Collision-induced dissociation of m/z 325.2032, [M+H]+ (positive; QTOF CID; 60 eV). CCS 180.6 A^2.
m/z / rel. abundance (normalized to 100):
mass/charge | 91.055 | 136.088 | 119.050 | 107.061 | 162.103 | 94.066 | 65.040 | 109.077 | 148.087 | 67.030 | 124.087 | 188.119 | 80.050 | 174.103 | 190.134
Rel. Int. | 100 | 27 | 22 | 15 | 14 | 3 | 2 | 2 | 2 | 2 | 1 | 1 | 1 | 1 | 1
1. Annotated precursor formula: C19H25N4O+
2. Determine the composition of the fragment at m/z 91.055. C7H7+
3. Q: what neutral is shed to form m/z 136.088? C12H15NO
4. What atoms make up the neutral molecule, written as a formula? C19H24N4O
5. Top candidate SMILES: Cc1cc(C)nc(N2CCC(NC(=O)c3ccccc3C)CC2)n1
